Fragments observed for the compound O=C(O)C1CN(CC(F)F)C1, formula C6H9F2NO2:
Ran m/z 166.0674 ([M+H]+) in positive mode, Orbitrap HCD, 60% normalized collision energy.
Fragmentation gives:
Peak m/z	Height	Ion
41.038	12	C3H5+
42.034	2	C2H4N+
47.029	22	C2H4F+
48.024	5
54.034	8	C3H4N+
55.018	67	C3H3O+
65.019	20	C2H3F2+
73.028	4	C3H5O2+
74.040	100	C3H5FN+
92.030	4	C3H4F2N+
94.046	72	C3H6F2N+
